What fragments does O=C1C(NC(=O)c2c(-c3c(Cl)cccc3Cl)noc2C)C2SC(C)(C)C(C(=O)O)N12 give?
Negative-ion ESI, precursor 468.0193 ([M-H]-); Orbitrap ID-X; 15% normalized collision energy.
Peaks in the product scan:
> 30 % at m/z 326.9752.
5–30 % at m/z 290.9990; 424.0279 [C18H16Cl2N3O3S-].
≤ 5 % at m/z 388.0518 [C18H15ClN3O3S-].
